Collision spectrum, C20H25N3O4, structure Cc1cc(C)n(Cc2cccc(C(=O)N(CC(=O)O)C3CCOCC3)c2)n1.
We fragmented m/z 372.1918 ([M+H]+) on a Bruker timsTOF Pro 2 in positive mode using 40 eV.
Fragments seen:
91.055 3 C7H7+
109.077 3 C6H9N2+
119.050 6 C8H7O+
135.045 5
144.082 4
170.084 5 C11H10N2+
184.101 2 C12H12N2+
185.108 46 C12H13N2+
192.066 3 C10H10NO3+
213.103 100 C13H13N2O+
231.113 3
